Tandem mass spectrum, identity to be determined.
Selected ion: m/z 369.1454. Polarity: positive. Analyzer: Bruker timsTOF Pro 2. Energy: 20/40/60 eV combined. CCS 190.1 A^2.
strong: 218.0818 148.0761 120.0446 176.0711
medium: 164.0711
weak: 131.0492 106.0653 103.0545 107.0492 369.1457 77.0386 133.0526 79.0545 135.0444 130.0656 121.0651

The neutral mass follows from [M+H]+ as 369.1454 - 1.0073 = 368.1381 Da.
Of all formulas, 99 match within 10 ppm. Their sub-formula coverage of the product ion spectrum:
C13H20N8O3S +0.6 ppm, 100%
C17H21FN2O6 -0.7 ppm, 100%
C20H20N2O5 +2.4 ppm, 100%
Equal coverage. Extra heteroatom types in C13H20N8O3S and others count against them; C20H20N2O5 stands (+2.4 ppm, RDBE 12).
Can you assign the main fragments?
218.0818 C12H12NO3+, loss of C8H9NO2
176.0711 C10H10NO2+, loss of C10H11NO3
164.0711 C9H10NO2+, loss of C11H11NO3
148.0761 C9H10NO+, loss of C11H11NO4
131.0492 C9H7O+, loss of C11H14N2O4
120.0446 C7H6NO+, loss of C13H15NO4
106.0653 C7H8N+, loss of C13H13NO5
103.0545 C8H7+, loss of C12H14N2O5
Best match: CC1Oc2ccccc2N(CCC(=O)NC(C(=O)O)c2ccccc2)C1=O [C20H20N2O5]
